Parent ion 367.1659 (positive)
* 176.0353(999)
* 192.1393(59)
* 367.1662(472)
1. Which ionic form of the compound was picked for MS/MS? [M+H]+
2. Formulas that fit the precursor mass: C21H22N2O4 (+1.8 ppm), C12H27N6O3PS (-4.6 ppm), C12H21F3N8S (+6.6 ppm), C18H24ClFN4O (-10.0 ppm); 80 CHNOPSFCl formulas within 10 ppm
3. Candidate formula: C21H22N2O4
4. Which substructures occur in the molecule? amide; lactam; methoxy; benzene ring
5. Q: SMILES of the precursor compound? COc1ccc2c(c1)CC(C)N(C(=O)c1ccc3c(c1)OCC(=O)N3)C2C
6. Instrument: Bruker timsTOF Pro 2
7. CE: 20 eV
8. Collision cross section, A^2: 192.4
